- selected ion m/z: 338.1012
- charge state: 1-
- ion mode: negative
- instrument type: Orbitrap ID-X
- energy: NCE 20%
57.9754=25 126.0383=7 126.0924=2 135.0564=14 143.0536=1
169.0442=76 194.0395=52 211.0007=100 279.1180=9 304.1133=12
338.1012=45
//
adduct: [M-H]-
formula: C15H21N3O2S2
smiles: Cc1sc(NC(=S)NC(=O)C2CCCCC2)c(C(N)=O)c1C
